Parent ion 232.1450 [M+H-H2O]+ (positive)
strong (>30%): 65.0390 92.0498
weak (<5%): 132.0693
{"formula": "C13H19N3O2", "precursor_ion": "C13H18N3O+", "fragments": "92.0498 C6H6N+; 65.0390 C5H5+", "groups": "amide, pyridine", "smiles": "CC(=O)NC(C(=O)Nc1cccc(C)n1)C(C)C", "instrument": "Bruker timsTOF Pro 2", "collision_energy": "60 eV", "ccs": "151.9"}
